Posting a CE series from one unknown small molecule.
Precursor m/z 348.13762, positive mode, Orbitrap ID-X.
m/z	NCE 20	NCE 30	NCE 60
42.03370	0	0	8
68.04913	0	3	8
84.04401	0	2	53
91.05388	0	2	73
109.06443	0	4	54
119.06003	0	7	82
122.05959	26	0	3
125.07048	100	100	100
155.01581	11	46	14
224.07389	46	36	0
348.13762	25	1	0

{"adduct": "[M+H]+", "fragments": "224.07389 C11H14NO2S+, 155.01581 C7H7O2S+, 125.07048 C6H9N2O+, 122.05959 C7H8NO+, 119.06003 C7H7N2+, 91.05388 C7H7+, 84.04401 C4H6NO+", "formula": "C17H21N3O3S", "smiles": "Cc1ccc(S(=O)(=O)N2CCC(Oc3cc(C)nc(C)n3)C2)cc1"}
